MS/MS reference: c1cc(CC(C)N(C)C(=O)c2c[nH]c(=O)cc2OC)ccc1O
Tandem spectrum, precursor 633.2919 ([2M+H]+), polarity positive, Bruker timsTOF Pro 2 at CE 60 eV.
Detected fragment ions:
m/z (Th);rel_int;ion
77.038;0.31;C6H5+
107.049;0.76;C7H7O+
126.056;0.27;C6H8NO2+
135.080;1.00;C9H11O+
152.034;0.23;C7H6NO3+
165.067;0.12;C8H9N2O2+
183.077;0.77;C8H11N2O3+
CCS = 233.8
